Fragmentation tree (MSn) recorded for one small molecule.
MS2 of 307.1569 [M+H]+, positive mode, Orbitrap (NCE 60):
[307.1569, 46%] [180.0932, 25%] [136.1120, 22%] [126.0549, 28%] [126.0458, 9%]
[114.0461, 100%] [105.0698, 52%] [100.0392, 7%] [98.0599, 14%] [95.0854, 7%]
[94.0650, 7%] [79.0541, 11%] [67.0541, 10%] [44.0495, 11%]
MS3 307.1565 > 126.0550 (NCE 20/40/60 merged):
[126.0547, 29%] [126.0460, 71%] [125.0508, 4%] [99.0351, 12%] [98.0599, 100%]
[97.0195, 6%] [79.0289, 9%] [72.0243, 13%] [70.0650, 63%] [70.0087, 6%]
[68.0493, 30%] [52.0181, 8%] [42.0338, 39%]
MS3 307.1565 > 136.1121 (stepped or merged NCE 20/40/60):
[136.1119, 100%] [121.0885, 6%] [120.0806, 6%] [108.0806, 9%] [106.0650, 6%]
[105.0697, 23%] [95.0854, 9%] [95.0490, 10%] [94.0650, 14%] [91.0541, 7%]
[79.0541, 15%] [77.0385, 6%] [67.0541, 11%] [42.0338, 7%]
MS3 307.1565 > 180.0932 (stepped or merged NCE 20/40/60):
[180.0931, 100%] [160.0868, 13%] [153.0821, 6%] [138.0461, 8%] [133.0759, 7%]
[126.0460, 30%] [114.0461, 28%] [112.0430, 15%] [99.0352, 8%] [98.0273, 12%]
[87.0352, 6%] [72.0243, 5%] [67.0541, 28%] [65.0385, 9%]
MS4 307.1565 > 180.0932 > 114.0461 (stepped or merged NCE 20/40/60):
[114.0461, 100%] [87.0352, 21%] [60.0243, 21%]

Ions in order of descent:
C15H20FN4O2+ -(C9H12FN3)-> C6H8NO2+
C15H20FN4O2+ -(C6H6FN3O2)-> C9H14N+
C15H20FN4O2+ -(C6H9NO2)-> C9H11FN3+ -(C5H6)-> C4H5FN3+
Neutral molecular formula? C15H19FN4O2. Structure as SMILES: CN1CC2(CC3CCC(C2)N3c2ncncc2F)OCC1=O.
